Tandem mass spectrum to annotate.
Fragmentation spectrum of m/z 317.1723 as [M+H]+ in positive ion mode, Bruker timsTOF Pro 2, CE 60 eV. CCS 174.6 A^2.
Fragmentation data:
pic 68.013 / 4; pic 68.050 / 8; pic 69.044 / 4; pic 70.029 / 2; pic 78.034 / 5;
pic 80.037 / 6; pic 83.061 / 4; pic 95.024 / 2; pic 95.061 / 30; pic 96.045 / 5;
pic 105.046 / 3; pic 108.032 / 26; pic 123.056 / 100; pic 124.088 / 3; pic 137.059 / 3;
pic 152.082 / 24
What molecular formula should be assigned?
C15H20N6O2
Connectivity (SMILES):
CCc1[nH]ncc1C(=O)N1CCN(c2nccc(OC)n2)CC1
